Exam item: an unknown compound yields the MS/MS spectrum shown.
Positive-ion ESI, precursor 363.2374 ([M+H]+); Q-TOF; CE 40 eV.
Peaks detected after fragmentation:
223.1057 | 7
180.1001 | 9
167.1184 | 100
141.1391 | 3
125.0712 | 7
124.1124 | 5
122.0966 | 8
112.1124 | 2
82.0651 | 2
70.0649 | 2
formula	C17H29F3N4O
smiles	O=C(NCC1CCN(CC(F)(F)F)CC1)NCC1CCN(C2CC2)C1
name	3-[(1-cyclopropylpyrrolidin-3-yl)methyl]-1-{[1-(2,2,2-trifluoroethyl)piperidin-4-yl]methyl}urea
